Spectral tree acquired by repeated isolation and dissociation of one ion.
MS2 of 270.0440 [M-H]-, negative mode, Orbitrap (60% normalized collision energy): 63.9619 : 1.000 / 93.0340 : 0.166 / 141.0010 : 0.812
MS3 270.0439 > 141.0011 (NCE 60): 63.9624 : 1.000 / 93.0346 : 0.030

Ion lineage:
C11H12NO5S- -(C5H7NO3)-> C6H5O2S-
{"formula": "C11H13NO5S", "smiles": "c1cccc(S(=O)(=O)N2CC(O)CC2C(=O)O)c1"}
